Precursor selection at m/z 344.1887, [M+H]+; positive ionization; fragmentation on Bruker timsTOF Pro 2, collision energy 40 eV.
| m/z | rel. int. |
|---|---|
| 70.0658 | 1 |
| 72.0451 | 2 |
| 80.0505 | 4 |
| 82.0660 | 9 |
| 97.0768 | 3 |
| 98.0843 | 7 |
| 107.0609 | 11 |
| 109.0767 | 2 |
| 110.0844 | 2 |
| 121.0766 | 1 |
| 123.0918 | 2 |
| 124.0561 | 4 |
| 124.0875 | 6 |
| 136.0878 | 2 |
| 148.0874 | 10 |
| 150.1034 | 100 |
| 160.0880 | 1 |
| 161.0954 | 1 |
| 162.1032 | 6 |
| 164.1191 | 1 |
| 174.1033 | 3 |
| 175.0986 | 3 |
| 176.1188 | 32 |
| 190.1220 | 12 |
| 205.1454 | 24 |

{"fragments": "148.0874 C8H10N3+, 107.0609 C6H7N2+, 82.0660 C5H8N+", "formula": "C18H22FN5O", "groups": "amide, tertiary amine, benzene ring, piperazine, aryl fluoride", "smiles": "Cc1cnc(C)c(N2CCN(CC(=O)Nc3ccccc3F)CC2)n1"}
